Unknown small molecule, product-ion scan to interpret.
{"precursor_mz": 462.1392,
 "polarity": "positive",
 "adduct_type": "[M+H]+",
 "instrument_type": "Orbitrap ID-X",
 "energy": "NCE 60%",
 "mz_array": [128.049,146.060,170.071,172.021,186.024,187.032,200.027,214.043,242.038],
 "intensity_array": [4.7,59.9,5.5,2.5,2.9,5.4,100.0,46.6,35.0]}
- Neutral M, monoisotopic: 461.1322
- Precursor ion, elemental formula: C24H21FN5O2S+
- What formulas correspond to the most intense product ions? 214.043 C11H8N3S+; 200.027 C10H6N3S+; 146.060 C9H8NO+
- Annotate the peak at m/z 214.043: C11H8N3S+
- Which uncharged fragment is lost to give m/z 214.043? C13H13FN2O2
- Assigned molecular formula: C24H20FN5O2S
- Total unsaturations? 17
- Which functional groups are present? amide, thioether, benzene ring, pyridine, piperidine, aryl fluoride
- Best-matching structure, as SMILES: O=C(CSc1nnc2ccc3ccccc3n12)N1CCC(c2noc3ccc(F)cc23)CC1
